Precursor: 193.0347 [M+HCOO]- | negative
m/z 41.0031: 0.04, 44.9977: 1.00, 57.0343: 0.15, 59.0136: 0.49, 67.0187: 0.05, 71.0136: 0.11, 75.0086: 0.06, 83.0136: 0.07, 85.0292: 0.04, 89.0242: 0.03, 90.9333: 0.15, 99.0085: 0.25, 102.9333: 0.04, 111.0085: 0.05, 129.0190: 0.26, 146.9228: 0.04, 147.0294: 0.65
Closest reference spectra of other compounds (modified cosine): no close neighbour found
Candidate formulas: C5H8O5 (-4.6 ppm), C6H9FOS (+4.6 ppm)
Formula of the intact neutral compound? C5H8O5
Formula, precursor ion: C6H9O7-
Class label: Organooxygen compounds / Carbohydrates and carbohydrate conjugates
Canonical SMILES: O=C1OC(CO)C(O)C1O
Compound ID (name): D-Ribono-1,4-lactone
Instrument: Orbitrap ID-X, MSn scans merged into one pseudo-MS2
Collision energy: NCE 15/20/40/60 merged
